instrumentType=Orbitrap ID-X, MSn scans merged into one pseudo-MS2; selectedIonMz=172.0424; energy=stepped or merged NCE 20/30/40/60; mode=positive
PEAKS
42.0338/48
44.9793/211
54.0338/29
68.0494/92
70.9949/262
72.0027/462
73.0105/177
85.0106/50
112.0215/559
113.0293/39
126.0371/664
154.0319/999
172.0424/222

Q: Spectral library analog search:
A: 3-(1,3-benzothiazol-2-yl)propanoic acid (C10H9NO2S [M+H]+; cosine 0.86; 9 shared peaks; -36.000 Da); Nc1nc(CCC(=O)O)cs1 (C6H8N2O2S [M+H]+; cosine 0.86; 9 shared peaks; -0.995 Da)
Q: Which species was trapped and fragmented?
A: [M+H]+
Q: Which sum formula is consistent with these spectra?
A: C7H9NO2S
Q: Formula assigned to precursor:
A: C7H10NO2S+
Q: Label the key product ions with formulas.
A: 154.0319 C7H8NOS+, 126.0371 C6H8NS+, 113.0293 C5H7NS+, 112.0215 C5H6NS+
Q: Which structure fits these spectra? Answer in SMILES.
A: Cc1csc(CCC(=O)O)n1
